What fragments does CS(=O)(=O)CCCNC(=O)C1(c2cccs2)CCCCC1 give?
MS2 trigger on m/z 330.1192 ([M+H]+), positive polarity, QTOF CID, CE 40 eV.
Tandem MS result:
#1 81.0705/74 [C6H9+]
#2 97.0112/999 [C5H5S+]
#3 121.0321/30 [C4H9O2S+]
#4 123.0271/45 [C7H7S+]
#5 165.0737/360 [C10H13S+]
